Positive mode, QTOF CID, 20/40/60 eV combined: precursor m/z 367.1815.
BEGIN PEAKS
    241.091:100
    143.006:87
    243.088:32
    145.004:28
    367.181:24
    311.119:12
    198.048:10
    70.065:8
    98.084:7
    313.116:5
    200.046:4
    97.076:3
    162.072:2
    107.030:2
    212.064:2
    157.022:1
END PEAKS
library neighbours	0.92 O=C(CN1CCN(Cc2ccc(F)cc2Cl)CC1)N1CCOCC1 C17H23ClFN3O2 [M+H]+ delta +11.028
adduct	[M+H]+
neutral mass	366.1735
candidate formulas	C17H24ClFN6 (+2.0 ppm), C11H26ClF3N6O2 (-4.3 ppm), C15H28F2N4S2 (+5.1 ppm), C21H28ClFO2 (-5.4 ppm); 61 CHNOPSFCl formulas within 10 ppm
formula	C17H24ClFN6
precursor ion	C17H25ClFN6+
fragments	311.119 C13H17ClFN6+, 241.091 C12H15ClFN2+, 198.048 C10H10ClFN+, 143.006 C7H5ClF+, 98.084 C5H10N2+, 70.065 C4H8N+
neutral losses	C4H8 (butene) to 311.119
rdbe	8
smiles	C1CN(Cc2nnnn2C(C)(C)C)CCN1Cc1ccc(F)cc1Cl
name	1-[(1-tert-butyl-1H-1,2,3,4-tetrazol-5-yl)methyl]-4-[(2-chloro-4-fluorophenyl)methyl]piperazine
